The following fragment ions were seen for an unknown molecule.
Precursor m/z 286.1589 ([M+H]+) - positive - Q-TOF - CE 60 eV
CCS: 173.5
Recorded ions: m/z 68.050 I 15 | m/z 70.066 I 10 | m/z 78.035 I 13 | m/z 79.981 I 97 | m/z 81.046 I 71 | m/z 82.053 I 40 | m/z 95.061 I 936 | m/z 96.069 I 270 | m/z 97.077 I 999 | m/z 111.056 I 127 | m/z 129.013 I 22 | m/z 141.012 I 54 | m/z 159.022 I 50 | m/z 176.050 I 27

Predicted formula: C13H23N3O2S. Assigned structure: CCC1CCCC(NS(=O)(=O)c2c(C)n[nH]c2C)C1.
